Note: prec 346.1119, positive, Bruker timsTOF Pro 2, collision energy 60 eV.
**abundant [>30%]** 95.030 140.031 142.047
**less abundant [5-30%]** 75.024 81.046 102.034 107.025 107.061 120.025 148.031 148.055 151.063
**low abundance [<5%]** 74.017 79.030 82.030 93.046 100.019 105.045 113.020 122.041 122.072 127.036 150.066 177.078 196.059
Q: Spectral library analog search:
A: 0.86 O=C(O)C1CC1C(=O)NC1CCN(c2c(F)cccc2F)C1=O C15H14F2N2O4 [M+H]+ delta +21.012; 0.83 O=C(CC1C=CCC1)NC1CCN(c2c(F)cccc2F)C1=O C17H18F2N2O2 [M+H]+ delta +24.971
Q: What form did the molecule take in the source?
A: [M+H]+
Q: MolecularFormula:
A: C16H13F2N5O2
Q: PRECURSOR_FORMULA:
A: C16H14F2N5O2+
Q: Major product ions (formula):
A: 148.055 C9H7FN+; 142.047 C7H6F2N+; 140.031 C7H4F2N+; 127.036 C7H5F2+; 102.034 C7H4N+
Q: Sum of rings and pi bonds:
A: 12
Q: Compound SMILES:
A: Cc1noc2ncnc(NC3CCN(c4c(F)cccc4F)C3=O)c12
Q: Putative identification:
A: 1-(2,6-difluorophenyl)-3-({3-methyl-[1,2]oxazolo[5,4-d]pyrimidin-4-yl}amino)pyrrolidin-2-one
